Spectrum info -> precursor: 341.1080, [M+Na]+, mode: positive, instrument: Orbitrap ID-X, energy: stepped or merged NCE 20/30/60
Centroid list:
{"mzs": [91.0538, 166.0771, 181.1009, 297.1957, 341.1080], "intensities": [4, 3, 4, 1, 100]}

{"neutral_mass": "318.1191", "formula": "C14H17F3N2O3", "precursor_ion": "C14H17F3N2NaO3+", "groups": "amide; methoxy; pyridine; pyrrolidine; trifluoromethyl", "smiles": "COCC(=O)N1CCC(COc2cccc(C(F)(F)F)n2)C1", "name": "2-methoxy-1-[3-({[6-(trifluoromethyl)pyridin-2-yl]oxy}methyl)pyrrolidin-1-yl]ethan-1-one"}
